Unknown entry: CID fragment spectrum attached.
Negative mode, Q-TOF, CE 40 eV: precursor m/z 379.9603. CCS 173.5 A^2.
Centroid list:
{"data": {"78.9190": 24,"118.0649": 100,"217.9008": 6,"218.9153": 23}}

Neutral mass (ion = [M-H]-): 379.9603 + 1.0073 = 380.9676 Da.
Elemental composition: C15H12BrNO4S, +1.4 ppm, RDBE 10.
Interpreting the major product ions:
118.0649 C8H8N-, loss of C7H3BrO4S
78.9190 Br-, loss of C15H11NO4S; bromide
The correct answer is 2-bromo-5-(2,3-dihydro-1H-indole-1-sulfonyl)benzoic acid, C15H12BrNO4S, SMILES c1cc(S(=O)(=O)N2CCc3ccccc32)cc(C(=O)O)c1Br.
